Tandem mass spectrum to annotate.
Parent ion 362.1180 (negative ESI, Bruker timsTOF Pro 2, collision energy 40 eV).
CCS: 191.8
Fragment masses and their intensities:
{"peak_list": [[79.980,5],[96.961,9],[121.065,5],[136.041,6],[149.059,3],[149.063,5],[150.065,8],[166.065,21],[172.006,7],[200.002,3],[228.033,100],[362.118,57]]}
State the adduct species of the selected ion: [M-H]-. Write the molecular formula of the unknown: C17H21N3O4S. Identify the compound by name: N-({5H,6H,7H,8H-imidazo[1,2-a]pyridin-7-yl}methyl)-3,4-dihydro-2H-1,5-benzodioxepine-7-sulfonamide. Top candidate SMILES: C1CC(CNS(=O)(=O)c2ccc3c(c2)OCCCO3)Cc2nccn21.
